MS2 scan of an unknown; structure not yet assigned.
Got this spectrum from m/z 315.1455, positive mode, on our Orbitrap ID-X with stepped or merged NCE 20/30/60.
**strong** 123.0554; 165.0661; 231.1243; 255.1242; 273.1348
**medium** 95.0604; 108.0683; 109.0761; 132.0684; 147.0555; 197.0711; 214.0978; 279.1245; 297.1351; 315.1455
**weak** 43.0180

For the [M+H]+ case the neutral comes to 315.1455 - 1.0073 = 314.1382 Da.
Entry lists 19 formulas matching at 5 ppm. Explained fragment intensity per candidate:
C8H20ClFN8O2 +0.1 ppm, 62%
C16H18N4O3 +1.1 ppm, 99%
C11H19ClN8O +3.8 ppm, 69%
C10H19N8O2P +4.3 ppm, 95%
Result: C16H18N4O3 explains the most MS/MS signal at +1.1 ppm, RDBE 10.
Main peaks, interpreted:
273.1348 C14H17N4O2+, loss of ketene (C2H2O)
255.1242 C14H15N4O+, loss of C2H4O2
231.1243 C12H15N4O+, loss of C4H4O2
165.0661 C8H9N2O2+, loss of C8H10N2O
123.0554 C6H7N2O+, loss of C10H12N2O2
Fragment-to-structure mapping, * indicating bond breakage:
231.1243 *Nc1ccc(Oc2ccc(N*)c(N)c2)cc1N
Verdict: N-{4-[4-(acetylamino)-3-aminophenoxy]-2-aminophenyl}acetamide, formula C16H18N4O3, SMILES CC(=O)Nc1ccc(Oc2ccc(NC(C)=O)c(N)c2)cc1N.
